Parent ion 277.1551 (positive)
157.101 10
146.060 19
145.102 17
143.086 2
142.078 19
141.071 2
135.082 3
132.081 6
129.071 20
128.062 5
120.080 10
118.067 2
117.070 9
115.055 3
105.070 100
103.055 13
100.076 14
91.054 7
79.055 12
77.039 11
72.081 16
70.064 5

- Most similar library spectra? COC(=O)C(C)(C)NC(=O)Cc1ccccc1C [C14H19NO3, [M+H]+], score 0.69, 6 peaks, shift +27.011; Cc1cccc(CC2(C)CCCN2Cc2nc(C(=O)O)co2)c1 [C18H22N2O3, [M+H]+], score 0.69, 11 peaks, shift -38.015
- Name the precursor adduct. [M+H-NH3]+
- Assigned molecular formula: C15H23N3O3
- What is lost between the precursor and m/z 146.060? C6H13NO2
- Structural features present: amide, methoxy, urea, benzene ring
- Can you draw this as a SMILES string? c1ccc(CNC(=O)NCC(C)(C)C(N)=O)cc1COC
- Name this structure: 3-[({[3-(methoxymethyl)phenyl]methyl}carbamoyl)amino]-2,2-dimethylpropanamide
- Instrument: Bruker timsTOF Pro 2
- Collision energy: 40 eV
- CCS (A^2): 162.4
